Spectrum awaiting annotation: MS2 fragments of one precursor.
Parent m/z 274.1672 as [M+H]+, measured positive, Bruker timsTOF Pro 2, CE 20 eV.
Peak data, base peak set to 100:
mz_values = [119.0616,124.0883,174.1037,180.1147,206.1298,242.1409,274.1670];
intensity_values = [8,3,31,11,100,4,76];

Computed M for [M+H]+: 274.1672 - 1.0073 = 273.1599
10 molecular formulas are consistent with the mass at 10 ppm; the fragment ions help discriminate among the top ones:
C11H20FN5O2 -0.7 ppm, 16%
C6H21ClFN9 +2.5 ppm, 12%
C14H19N5O +3.5 ppm, 100%
C13H23NO5 +8.4 ppm, 11%
The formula C14H19N5O best accounts for the observed fragments, at +3.5 ppm and RDBE 8.
Can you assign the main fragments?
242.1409 C13H16N5+, loss of methanol (CH4O)
206.1298 C11H16N3O+, loss of C3H4N2
180.1147 C9H14N3O+, loss of C5H6N2
174.1037 C10H12N3+, loss of C4H8N2O
124.0883 C6H10N3+, loss of C8H10N2O
119.0616 C7H7N2+, loss of C7H13N3O
Suggested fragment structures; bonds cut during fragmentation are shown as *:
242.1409 *C1CC(c2ncc[nH]2)N(c2nc(C)cc(C)n2)C1
206.1298 *C1CC(OC)CN1c1nc(C)cc(C)n1
180.1147 *C(CN(*)c1nc(C)cc(C)n1)OC
174.1037 *C1CC(*)N(c2nc(C)cc(C)n2)C1
On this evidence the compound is 2-[(4R)-2-(1H-imidazol-2-yl)-4-methoxypyrrolidin-1-yl]-4,6-dimethylpyrimidine (C14H19N5O), SMILES COC1CC(c2ncc[nH]2)N(c2nc(C)cc(C)n2)C1.
